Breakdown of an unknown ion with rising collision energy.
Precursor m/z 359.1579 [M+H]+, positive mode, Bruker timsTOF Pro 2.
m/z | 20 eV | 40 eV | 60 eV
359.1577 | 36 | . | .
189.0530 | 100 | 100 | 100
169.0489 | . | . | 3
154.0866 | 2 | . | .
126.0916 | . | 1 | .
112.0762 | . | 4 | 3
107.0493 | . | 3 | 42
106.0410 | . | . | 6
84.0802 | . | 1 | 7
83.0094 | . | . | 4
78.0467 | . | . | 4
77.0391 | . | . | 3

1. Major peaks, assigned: 189.0530 C9H8F3O+; 107.0493 C7H7O+
2. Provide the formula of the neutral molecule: C17H21F3N2O3
3. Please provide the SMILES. CC(=O)N1CCC(C(=O)NCc2ccc(OCC(F)(F)F)cc2)CC1
